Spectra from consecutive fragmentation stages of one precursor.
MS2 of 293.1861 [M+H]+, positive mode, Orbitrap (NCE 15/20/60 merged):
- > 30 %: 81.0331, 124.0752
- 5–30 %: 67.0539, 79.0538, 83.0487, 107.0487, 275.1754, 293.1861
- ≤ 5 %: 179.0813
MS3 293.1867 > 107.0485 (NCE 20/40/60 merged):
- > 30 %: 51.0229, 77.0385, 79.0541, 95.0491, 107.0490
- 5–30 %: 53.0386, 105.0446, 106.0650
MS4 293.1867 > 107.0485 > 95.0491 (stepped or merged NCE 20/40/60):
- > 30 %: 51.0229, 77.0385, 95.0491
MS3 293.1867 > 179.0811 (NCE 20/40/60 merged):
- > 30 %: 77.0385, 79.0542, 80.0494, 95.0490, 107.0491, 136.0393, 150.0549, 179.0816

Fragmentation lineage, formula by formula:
C16H25N2O3+ -(C9H18N2O2)-> C7H7O+ -(C)-> C6H7O+
C16H25N2O3+ -(C7H14O)-> C9H11N2O2+
{"formula": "C16H24N2O3", "name": "3-[(1RS&,2RS&)-2-(furan-2-yl)cyclopropyl]-1-{2-[(1RS,2RS)-2-hydroxycyclohexyl]ethyl}urea", "smiles": "O=C(NCCC1CCCCC1O)NC1CC1c1ccco1"}
